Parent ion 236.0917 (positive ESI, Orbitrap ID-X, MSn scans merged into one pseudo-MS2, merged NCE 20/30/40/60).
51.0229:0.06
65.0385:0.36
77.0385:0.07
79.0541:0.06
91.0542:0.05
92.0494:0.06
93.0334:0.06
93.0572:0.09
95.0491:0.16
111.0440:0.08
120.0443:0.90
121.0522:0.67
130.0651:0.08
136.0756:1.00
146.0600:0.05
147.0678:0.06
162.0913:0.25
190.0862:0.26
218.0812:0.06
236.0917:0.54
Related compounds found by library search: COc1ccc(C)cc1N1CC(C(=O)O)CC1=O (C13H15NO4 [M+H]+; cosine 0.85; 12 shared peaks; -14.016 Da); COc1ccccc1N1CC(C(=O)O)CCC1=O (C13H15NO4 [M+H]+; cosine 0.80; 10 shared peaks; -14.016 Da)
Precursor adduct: [M+H]+
Formula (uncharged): C12H13NO4
Neutral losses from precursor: CH2O2 (formic acid (or H2O + CO)) to 190.0862
Telltale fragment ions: 77.0385 = phenyl
Structural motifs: carboxylic acid; lactam; methoxy; benzene ring
Structure, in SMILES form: OC(=O)C1CC(=O)N(c2ccccc2OC)C1
